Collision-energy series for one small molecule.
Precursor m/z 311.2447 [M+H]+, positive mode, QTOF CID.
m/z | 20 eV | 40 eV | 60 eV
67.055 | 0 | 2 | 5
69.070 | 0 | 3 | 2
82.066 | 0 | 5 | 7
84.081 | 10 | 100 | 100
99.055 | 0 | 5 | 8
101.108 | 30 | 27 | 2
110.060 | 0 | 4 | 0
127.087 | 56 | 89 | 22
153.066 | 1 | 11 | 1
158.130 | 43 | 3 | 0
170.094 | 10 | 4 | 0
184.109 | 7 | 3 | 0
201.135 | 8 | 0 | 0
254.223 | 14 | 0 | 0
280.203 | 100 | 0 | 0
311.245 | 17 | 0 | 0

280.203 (C15H26N3O2+) rules the low-energy spectrum, and 84.081 (C5H10N+) rules the high-energy one.
Fragments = 280.203 C15H26N3O2+, 254.223 C14H28N3O+, 170.094 C7H12N3O2+, 158.130 C7H16N3O+, 153.066 C7H9N2O2+, 127.087 C6H11N2O+, 101.108 C5H13N2+, 84.081 C5H10N+
Formula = C16H30N4O2
Name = N-cyclooctyl-4-[(methylcarbamoyl)amino]piperidine-1-carboxamide
Smiles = CNC(=O)NC1CCN(C(=O)NC2CCCCCCC2)CC1
